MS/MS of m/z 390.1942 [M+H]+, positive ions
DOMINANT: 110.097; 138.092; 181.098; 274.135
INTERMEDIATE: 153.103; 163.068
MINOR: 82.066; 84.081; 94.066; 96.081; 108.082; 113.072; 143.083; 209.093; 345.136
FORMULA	C19H24FN5O3
SMILES	CCNC(=O)NC(=O)C(C)N1CCCC(c2nc(-c3ccc(F)cc3)no2)C1
INSTRUMENT	Bruker timsTOF Pro 2
COLLISION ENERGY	40 eV
CCS	202.2
